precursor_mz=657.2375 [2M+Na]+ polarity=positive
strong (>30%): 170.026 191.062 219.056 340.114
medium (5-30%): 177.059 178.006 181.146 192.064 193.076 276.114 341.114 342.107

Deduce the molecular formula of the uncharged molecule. C13H23N3O2S2
Precursor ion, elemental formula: C26H46N6NaO4S4+
Give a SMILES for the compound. CC(CS(C)=O)NC(=O)NCc1csc(C(C)(C)C)n1
MS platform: Bruker timsTOF Pro 2
Collision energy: 60 eV
CCS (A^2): 256.0
